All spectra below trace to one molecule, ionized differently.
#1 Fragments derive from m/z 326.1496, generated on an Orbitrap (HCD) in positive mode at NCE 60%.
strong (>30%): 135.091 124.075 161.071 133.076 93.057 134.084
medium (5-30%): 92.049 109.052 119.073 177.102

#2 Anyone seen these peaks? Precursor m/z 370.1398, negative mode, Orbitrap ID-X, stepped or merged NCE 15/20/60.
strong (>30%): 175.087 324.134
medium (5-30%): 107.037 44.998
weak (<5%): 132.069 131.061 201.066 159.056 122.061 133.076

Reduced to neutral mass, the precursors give 325.1423 from 326.1496 as [M+H]+; 325.1416 from 370.1398 as [M+HCOO]-.
{"formula": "C18H19N3O3", "fragments": "from the [M+H]+ precursor, 161.071 C9H9N2O+, 135.091 C8H11N2+, 133.076 C8H9N2+, 124.075 C7H10NO+, 93.057 C6H7N+", "smiles": "N(C(=O)Nc1ccc2c(c1)CCN2C(C)=O)c1ccc(OC)cc1"}
